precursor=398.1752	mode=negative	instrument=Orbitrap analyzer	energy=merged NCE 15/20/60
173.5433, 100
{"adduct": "[M+Cl]-", "neutral_mass": "363.2059", "candidate_formulas": "C21H25N5O (-0.3 ppm), C13H29N7O3S (+1.5 ppm), C18H31F2NO2S (+4.0 ppm), C10H27F2N7O5 (+4.5 ppm); 16 CHNOPSFCl formulas within 5 ppm", "formula": "C21H25N5O"}
